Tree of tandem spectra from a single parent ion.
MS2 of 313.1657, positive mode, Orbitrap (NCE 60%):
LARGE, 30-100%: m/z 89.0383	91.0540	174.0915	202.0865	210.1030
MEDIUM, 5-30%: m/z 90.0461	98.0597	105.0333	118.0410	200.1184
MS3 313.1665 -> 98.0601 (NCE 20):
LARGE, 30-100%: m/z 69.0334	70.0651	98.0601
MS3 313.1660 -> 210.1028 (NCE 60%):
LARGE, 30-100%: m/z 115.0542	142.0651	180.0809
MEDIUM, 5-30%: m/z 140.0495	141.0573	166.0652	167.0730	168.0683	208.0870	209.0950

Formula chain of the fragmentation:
C17H21N4O2+ -(C12H13N3O)-> C5H8NO+
C17H21N4O2+ -(C4H9NO2)-> C13H12N3+
What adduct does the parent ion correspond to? [M+H]+. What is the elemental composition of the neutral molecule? C17H20N4O2. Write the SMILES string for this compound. Cc1[nH]nc(NC(=O)c2ccc(CN3CCCC3=O)cc2)c1C.
